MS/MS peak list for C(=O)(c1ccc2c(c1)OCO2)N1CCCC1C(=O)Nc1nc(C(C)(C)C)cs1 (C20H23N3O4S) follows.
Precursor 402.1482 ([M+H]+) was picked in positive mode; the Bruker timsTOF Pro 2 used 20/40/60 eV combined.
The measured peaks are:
# Peak m/z|int|assignment
149.0241|1.00|C8H5O3+
246.0768|0.36|C13H12NO4+
218.0819|0.15|C12H12NO3+
402.1493|0.09|C20H24N3O4S+
121.0290|0.08|C7H5O2+
